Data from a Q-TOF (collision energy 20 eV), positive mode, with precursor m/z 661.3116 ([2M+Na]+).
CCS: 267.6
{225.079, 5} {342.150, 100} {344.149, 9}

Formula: C18H25NO2S
Fragments: 342.150 C18H25NNaO2S+; 225.079 C9H16NNaO2S+
Smiles: c1ccccc1C=CCS(=O)C(C)C(=O)NC1CCCCC1
